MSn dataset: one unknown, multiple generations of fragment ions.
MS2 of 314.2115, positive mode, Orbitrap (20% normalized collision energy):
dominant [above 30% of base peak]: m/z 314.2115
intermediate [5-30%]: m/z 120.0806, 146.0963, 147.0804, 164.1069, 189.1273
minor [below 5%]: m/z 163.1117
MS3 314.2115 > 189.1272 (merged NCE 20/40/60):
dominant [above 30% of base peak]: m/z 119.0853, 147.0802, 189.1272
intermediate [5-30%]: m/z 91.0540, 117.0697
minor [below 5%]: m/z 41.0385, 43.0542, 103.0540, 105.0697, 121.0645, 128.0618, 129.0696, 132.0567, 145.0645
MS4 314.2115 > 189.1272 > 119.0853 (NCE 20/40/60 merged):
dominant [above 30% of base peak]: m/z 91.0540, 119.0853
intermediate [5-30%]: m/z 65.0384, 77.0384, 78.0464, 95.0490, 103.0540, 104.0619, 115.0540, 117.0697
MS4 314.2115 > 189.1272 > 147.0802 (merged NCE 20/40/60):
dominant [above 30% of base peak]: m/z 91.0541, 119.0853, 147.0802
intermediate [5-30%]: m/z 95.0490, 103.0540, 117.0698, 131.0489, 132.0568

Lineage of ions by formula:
C20H28NO2+ -(C7H11NO)-> C13H17O+ -(C4H6O)-> C9H11+
C20H28NO2+ -(C7H11NO)-> C13H17O+ -(C3H6)-> C10H11O+
1. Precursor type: [M+H]+
2. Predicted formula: C20H27NO2
3. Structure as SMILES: c1(NCC(O)COc2cc(C)ccc2C(C)C)ccc(C)cc1
